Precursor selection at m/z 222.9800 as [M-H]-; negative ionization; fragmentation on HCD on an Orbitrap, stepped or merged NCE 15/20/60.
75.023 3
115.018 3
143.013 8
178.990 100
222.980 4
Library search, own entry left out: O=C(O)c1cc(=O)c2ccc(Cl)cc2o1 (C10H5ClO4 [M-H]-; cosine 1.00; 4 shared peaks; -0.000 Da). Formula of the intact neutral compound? C10H5ClO4. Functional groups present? carboxylic acid, benzene ring, aryl chloride. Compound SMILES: O=C(O)c1cc(=O)c2cc(Cl)ccc2o1.
